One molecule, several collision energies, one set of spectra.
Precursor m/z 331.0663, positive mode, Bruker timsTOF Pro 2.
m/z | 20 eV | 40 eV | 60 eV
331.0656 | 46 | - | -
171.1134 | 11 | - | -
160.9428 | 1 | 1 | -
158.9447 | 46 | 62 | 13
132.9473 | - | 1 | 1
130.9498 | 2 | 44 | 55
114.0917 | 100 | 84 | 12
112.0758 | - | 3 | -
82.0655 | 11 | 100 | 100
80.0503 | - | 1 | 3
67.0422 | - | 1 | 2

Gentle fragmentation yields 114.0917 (C6H12NO+) as the main ion, while stronger fragmentation makes 82.0655 (C5H8N+) the main ion.
adduct	[M+H]+
formula	C13H19BrN2O3
smiles	COC1CC(C(=O)N(C)Cc2ccc(Br)o2)N(C)C1
name	(2S,4S)-N-[(5-bromofuran-2-yl)methyl]-4-methoxy-N,1-dimethylpyrrolidine-2-carboxamide
